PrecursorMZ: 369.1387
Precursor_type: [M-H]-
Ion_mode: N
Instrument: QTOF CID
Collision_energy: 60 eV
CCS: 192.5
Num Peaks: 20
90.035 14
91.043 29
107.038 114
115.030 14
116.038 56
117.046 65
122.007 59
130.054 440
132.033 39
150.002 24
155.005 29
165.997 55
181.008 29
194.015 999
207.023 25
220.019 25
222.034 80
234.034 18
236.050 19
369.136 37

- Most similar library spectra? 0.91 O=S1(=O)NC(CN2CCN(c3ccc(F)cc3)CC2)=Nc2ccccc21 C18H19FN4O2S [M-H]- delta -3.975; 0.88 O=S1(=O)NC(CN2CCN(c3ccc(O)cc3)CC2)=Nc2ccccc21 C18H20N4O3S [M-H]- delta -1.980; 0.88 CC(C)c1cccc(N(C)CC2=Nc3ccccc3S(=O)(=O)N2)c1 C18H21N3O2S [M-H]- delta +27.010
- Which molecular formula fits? C19H22N4O2S
- Top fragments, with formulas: 222.034 C9H8N3O2S-, 194.015 C8H6N2O2S-, 165.997 C7H4NO2S-, 130.054 C8H6N2-, 122.007 C6H4NS-, 117.046 C7H5N2-, 116.038 C7H4N2-
- Which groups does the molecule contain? tertiary amine; aniline nitrogen; sulfonamide; benzene ring; piperazine
- Top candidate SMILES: Cc1ccccc1N1CCN(CC2=NS(=O)(=O)c3ccccc3N2)CC1
